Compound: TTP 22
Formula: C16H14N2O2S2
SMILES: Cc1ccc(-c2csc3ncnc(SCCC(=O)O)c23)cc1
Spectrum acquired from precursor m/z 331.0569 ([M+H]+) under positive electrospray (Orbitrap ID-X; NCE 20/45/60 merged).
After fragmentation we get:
picco 55.018: 0.169 C3H3O+
picco 154.065: 0.052
picco 198.037: 0.121
picco 199.045: 0.080
picco 200.053: 0.062
picco 216.048: 0.063
picco 225.048: 0.199 C13H9N2S+
picco 232.025: 0.323
picco 242.010: 0.084 C13H8NS2+
picco 257.020: 0.298 C13H9N2S2+
picco 259.036: 1.000 C13H11N2S2+
picco 331.057: 0.527 C16H15N2O2S2+
